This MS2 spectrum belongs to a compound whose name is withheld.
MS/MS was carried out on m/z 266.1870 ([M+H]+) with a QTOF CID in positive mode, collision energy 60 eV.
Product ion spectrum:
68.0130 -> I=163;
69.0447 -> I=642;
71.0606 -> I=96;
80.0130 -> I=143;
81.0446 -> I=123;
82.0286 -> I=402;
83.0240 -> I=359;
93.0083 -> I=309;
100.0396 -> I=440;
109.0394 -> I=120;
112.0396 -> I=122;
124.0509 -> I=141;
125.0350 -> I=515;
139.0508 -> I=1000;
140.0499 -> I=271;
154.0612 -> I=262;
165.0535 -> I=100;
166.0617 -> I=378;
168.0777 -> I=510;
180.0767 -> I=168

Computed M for [M+H]+: 266.1870 - 1.0073 = 265.1797
10 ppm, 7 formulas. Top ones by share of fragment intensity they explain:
C7H23N9S 0.0 ppm, 30%
C14H23N3O2 +2.6 ppm, 96%
C9H24ClN7 +5.9 ppm, 60%
Consensus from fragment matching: C14H23N3O2 (+2.6 ppm error, RDBE 5).
Explaining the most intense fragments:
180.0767 C8H10N3O2+, loss of C6H14
168.0777 C7H10N3O2+, loss of C7H14
166.0617 C7H8N3O2+, loss of C7H16
154.0612 C6H8N3O2+, loss of C8H16
139.0508 C6H7N2O2+, loss of C8H17N
125.0350 C5H5N2O2+, loss of C9H19N
93.0083 C4HN2O+, loss of C10H23NO
Bond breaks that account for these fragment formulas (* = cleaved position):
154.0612 *N(*)c1nc(OC)cc(OC)n1
139.0508 *c1nc(OC)cc(OC)n1
Pretty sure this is 1-(4,6-dimethoxypyrimidin-2-yl)-4-ethylazepane, C14H23N3O2, SMILES CCC1CCCN(c2nc(OC)cc(OC)n2)CC1.
